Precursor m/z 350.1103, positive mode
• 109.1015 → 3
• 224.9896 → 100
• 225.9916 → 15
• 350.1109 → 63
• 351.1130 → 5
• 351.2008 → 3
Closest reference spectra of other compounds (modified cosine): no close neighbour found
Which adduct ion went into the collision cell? [M+H-H2O]+
Formula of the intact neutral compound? C17H22ClN3O2S
Identify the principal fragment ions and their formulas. 224.9896 C9H6ClN2OS+, 109.1015 C8H13+
Annotation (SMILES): Cn1cc(C(=O)NCC2(O)CCCCCC2)c(-c2ccc(Cl)s2)n1
Instrument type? Bruker timsTOF Pro 2
Which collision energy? 20 eV
Collision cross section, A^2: 186.3
